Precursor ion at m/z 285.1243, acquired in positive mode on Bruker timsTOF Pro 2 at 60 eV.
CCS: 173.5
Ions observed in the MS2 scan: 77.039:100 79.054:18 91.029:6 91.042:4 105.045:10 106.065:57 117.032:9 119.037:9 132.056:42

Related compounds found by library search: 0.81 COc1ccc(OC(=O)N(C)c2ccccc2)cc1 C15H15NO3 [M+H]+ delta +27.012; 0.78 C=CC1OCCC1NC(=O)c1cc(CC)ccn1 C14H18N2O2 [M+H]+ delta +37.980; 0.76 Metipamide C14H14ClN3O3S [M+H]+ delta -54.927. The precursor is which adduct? [M+H]+. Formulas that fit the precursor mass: C9H16N8OS (+0.9 ppm), C16H16N2O3 (+3.3 ppm), C11H14F2N6O (-9.5 ppm); 31 CHNOPSFCl formulas within 10 ppm. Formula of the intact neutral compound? C16H16N2O3. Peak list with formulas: 119.037 C7H5NO+; 117.032 C8H5O+; 106.065 C7H8N+; 91.042 C6H5N+; 79.054 C6H7+; 77.039 C6H5+. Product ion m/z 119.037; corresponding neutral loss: C9H12NO2. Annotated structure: CC(=O)Nc1ccc(OC(=O)N(C)c2ccccc2)cc1.
